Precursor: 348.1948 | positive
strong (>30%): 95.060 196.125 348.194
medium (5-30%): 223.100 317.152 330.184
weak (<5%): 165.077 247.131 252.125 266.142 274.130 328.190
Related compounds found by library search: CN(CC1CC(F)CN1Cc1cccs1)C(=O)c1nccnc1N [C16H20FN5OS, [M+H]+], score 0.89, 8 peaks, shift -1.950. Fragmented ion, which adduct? [M+H]+. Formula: C16H22FN7O. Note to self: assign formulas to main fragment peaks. 330.184 C16H21FN7+, 317.152 C15H18FN6O+, 266.142 C12H17FN5O+, 223.100 C10H12FN4O+, 196.125 C10H15FN3+, 95.060 C5H7N2+. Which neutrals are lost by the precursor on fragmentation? H2O (water) to 330.184; CH5N (methylamine) to 317.152. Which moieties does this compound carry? amide; tertiary amine; pyrrolidine; pyrazole. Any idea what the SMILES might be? CN(CC1CC(F)CN1Cc1ccnn1C)C(=O)c1nccnc1N. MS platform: Bruker timsTOF Pro 2. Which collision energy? 20 eV. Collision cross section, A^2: 175.3.
